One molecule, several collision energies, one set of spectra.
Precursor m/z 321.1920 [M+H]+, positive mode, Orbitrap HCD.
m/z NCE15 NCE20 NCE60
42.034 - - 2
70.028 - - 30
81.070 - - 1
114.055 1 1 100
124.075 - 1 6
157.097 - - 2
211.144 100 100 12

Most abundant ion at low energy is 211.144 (C11H19N2O2+); at high energy it is 114.055 (C5H8NO2+).
1. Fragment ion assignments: 211.144 C11H19N2O2+, 114.055 C5H8NO2+, 70.028 C3H4NO+
2. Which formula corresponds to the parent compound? C16H24N4O3
3. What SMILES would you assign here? Cc1cnc(OCC2CCCN(C(=O)N3CCOCC3)C2)nc1
